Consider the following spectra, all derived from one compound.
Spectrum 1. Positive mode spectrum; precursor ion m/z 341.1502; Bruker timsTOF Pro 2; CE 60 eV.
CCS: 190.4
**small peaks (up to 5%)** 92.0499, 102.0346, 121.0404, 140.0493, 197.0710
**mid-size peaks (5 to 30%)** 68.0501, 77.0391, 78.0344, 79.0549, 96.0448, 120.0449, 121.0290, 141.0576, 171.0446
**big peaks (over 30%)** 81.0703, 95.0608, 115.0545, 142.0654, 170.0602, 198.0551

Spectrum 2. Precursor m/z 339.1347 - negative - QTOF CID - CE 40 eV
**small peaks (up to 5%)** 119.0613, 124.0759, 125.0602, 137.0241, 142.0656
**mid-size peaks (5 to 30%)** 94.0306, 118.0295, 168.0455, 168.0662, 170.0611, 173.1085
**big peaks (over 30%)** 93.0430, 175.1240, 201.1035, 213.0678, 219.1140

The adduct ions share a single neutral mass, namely 340.1429 from 341.1502 as [M+H]+, 340.1420 from 339.1347 as [M-H]-.
{"formula": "C19H20N2O4", "fragments": "from the [M-H]- precursor, 213.0678 C12H9N2O2-, 201.1035 C12H13N2O-, 170.0611 C11H8NO-, 118.0295 C7H4NO-, 94.0306 C5H4NO-", "smiles": "O=C(NC1CCC(C(=O)O)CC1)c1ccccc1Oc1cccnc1"}
